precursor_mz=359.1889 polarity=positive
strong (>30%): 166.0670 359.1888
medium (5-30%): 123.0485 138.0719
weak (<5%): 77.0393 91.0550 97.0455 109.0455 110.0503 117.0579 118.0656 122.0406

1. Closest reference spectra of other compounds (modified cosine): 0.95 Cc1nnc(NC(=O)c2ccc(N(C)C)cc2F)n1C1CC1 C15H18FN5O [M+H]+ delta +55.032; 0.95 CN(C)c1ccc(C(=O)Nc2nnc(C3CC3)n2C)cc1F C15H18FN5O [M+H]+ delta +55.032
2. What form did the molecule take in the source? [M+H]+
3. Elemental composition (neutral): C19H23FN4O2
4. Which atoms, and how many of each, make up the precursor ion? C19H24FN4O2+
5. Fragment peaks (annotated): 166.0670 C9H9FNO+; 138.0719 C8H9FN+; 123.0485 C7H6FN+
6. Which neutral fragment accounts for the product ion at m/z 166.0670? C10H15N3O
7. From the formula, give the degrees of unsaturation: 10
8. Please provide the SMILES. N(Cc1cccc(N2CCOCC2)n1)C(=O)c1ccc(N(C)C)c(F)c1
9. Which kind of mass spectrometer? Bruker timsTOF Pro 2
10. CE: stepped 20/40/60 eV
11. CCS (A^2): 189.3
